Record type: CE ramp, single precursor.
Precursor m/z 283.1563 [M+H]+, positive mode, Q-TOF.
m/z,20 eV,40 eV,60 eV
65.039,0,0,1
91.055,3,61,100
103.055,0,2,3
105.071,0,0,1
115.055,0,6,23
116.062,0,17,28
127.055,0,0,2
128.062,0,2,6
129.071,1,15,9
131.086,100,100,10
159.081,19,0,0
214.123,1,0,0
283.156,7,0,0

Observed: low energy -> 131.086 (C10H11+) base peak; high energy -> 91.055 (C7H7+) base peak.
Formula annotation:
C16H18N4O
Translate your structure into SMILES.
Cc1ccccc1C1(C(=O)N2CC(n3cncn3)C2)CC1
